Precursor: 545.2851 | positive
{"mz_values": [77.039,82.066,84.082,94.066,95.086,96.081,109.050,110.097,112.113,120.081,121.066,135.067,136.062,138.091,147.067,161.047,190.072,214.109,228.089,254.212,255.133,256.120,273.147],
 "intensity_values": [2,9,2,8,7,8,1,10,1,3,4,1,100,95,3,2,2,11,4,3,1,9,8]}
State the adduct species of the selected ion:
[2M+H]+
Give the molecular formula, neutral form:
C13H16N6O
Inferred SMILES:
O=C1CCC(Nc2nccn3cnnc23)C2(CCC2)N1
Which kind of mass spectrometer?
Bruker timsTOF Pro 2
Energy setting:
60 eV
CCS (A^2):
224.3
